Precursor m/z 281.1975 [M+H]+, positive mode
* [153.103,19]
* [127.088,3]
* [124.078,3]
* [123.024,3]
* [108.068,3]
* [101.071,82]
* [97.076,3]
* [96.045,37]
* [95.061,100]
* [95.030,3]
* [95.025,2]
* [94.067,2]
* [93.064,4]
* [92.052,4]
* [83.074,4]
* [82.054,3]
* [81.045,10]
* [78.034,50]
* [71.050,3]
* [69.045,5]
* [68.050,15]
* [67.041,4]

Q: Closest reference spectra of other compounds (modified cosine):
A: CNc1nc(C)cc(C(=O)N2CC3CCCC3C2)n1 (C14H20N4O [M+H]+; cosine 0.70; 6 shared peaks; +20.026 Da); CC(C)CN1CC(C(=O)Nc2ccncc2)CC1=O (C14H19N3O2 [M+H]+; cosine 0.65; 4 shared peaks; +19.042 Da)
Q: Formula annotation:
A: C14H24N4O2
Q: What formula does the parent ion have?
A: C14H25N4O2+
Q: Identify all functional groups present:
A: urea; pyrazole
Q: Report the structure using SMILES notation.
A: CC(C)OC1CC(NC(=O)N(C)CCn2cccn2)C1
Q: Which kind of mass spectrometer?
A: Bruker timsTOF Pro 2
Q: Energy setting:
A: 60 eV
Q: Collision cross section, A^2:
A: 170.7
